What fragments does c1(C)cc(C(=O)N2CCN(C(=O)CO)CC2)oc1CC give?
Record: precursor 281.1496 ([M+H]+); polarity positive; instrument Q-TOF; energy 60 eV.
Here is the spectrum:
137.0607 -- 100 = C8H9O2+
79.0545 -- 59 = C6H7+
81.0703 -- 50 = C6H9+
77.0388 -- 23 = C6H5+
66.0470 -- 15 = C5H6+
122.0370 -- 15 = C7H6O2+
94.0419 -- 14 = C6H6O+
65.0392 -- 5 = C5H5+
